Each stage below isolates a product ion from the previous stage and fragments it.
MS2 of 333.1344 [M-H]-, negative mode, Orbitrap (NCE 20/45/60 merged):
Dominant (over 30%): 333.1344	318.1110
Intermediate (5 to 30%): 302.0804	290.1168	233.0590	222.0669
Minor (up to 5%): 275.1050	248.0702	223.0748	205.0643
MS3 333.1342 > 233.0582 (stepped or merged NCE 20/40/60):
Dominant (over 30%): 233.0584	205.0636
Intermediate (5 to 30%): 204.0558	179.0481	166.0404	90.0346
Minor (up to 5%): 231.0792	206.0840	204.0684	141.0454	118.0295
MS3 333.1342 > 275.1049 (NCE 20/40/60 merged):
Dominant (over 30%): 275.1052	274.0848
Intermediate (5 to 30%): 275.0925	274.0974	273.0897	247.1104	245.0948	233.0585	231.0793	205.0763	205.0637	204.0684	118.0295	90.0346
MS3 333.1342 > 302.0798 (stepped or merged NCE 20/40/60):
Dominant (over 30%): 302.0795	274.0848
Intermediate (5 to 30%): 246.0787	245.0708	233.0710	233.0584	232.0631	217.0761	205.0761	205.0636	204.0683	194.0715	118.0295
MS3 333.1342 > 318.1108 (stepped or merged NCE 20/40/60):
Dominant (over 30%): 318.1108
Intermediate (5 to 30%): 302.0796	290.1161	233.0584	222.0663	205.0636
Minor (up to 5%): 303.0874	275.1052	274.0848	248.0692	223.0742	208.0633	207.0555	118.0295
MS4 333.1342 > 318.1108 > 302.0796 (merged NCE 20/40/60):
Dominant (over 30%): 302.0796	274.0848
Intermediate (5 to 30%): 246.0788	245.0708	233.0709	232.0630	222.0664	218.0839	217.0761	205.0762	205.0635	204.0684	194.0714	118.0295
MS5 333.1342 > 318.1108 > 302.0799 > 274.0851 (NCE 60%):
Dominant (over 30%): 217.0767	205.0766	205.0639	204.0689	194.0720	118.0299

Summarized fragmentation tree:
C19H17N4O2- -(C5H10NO)-> C14H7N3O-
C19H17N4O2- -(C2H4NO)-> C17H13N3O-
C19H17N4O2- -(C2H7)-> C17H10N4O2-
C19H17N4O2- -(CH3)-> C18H14N4O2- -(CH4)-> C17H10N4O2- -(CO)-> C16H10N4O-
Formula	C19H18N4O2
Smiles	COc1ccc(-c2nc3ccc(C4=NNC(=O)CC4C)cc3[nH]2)cc1
Name	pimobendan
